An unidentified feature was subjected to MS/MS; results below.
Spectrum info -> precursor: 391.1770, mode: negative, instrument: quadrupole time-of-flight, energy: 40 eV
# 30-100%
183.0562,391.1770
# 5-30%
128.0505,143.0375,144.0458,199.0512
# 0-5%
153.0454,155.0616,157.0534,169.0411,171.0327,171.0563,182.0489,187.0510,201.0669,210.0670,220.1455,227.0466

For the [M-H]- case the neutral comes to 391.1770 + 1.0073 = 392.1843 Da.
Formula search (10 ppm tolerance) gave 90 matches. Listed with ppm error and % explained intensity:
C17H25ClN8O +0.7 ppm, 98%
C16H25N8O2P +1.2 ppm, 98%
C22H24N4O3 -1.4 ppm, 100%
C15H21FN10O2 +2.5 ppm, 98%
C15H24N10OS -3.2 ppm, 100%
Tie-break: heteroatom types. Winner C22H24N4O3 (-1.4 ppm, RDBE 13); runner-up C15H24N10OS needs more element kinds.
Peak-by-peak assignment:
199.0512 C11H7N2O2-, loss of C11H16N2O
183.0562 C11H7N2O-, loss of C11H16N2O2
155.0616 C10H7N2-, loss of C12H16N2O3
144.0458 C9H6NO-, loss of C13H17N3O2
128.0505 C9H6N-, loss of C13H17N3O3
Assigned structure c1ccc2ncc(C(=O)NCC(=O)N3CCCCC3c3cccn3C)c(O)c2c1; molecular formula C22H24N4O3.
